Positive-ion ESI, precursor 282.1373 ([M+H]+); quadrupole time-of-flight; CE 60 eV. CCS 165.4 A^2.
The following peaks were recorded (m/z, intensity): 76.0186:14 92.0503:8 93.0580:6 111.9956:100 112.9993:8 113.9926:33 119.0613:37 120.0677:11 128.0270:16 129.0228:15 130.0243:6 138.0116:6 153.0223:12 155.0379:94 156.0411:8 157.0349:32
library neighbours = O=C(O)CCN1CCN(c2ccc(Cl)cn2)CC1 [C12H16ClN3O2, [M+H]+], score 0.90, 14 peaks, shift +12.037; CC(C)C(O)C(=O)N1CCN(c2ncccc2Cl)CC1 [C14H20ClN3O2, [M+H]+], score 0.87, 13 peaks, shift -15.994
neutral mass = 281.1295
formula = C14H20ClN3O
fragments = 155.0379 C7H8ClN2+; 129.0228 C5H6ClN2+; 111.9956 C5H3ClN+
rdbe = 6
smiles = CCCCC(=O)N1CCN(c2ccc(Cl)cn2)CC1
